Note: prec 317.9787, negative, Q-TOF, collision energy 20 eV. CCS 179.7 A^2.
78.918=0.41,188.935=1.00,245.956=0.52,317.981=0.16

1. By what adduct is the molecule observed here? [M-H]-
2. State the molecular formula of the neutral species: C11H11BrFNO4
3. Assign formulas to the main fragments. 188.935 C6H3BrFO-, 78.918 Br-
4. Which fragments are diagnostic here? 78.918 = bromide
5. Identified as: 3-[2-(2-bromo-4-fluorophenoxy)acetamido]propanoic acid
6. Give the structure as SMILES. Fc1ccc(OCC(=O)NCCC(=O)O)c(Br)c1
